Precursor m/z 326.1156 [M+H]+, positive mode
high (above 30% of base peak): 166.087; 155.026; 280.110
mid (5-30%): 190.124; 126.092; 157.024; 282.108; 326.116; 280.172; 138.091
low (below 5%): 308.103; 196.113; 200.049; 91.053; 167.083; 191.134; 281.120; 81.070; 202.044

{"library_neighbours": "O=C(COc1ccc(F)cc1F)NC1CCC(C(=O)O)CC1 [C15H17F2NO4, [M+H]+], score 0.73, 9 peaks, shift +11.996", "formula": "C16H20ClNO4", "precursor_ion": "C16H21ClNO4+", "smiles": "Cc1cc(Cl)ccc1OCC(=O)NC1CCC(C(=O)O)CC1", "instrument": "Bruker timsTOF Pro 2", "collision_energy": "20 eV", "ccs": "179.7"}
